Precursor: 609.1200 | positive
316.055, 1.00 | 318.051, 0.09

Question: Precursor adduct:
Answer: [2M+Na]+
Question: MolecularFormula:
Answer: C13H15N3OS2
Question: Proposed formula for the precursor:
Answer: C26H30N6NaO2S4+
Question: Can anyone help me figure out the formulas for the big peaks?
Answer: 316.055 C13H15N3NaOS2+
Question: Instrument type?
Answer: Bruker timsTOF Pro 2
Question: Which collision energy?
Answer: stepped 20/40/60 eV
Question: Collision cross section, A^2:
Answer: 245.3
